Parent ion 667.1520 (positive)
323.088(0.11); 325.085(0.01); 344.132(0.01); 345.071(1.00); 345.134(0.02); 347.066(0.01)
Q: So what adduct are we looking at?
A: [2M+Na]+
Q: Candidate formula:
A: C15H18N2O2S2
Q: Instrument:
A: Bruker timsTOF Pro 2
Q: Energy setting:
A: 20 eV
Q: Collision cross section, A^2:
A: 245.3
